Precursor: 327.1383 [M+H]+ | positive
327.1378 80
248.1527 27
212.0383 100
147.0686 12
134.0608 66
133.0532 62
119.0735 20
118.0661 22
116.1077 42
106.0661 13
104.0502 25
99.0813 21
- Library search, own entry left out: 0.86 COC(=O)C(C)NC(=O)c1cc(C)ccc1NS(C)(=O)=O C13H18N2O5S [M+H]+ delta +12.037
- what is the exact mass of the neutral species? 326.1300
- Formula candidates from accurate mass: C15H22N2O4S (+3.1 ppm), C10H20ClF5N4 (+4.2 ppm), C16H23FN2S2 (+7.2 ppm); 54 CHNOPSFCl formulas within 10 ppm
- Based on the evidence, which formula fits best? C15H22N2O4S
- Which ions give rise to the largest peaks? 212.0383 C9H10NO3S+; 134.0608 C8H8NO+; 133.0532 C8H7NO+
- Give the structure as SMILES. Cc1ccc(NS(C)(=O)=O)c(C(=O)NC(C)C2CCCO2)c1
- Instrument: Bruker timsTOF Pro 2
- Which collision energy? stepped 20/40/60 eV
- Collision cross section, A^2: 171.3
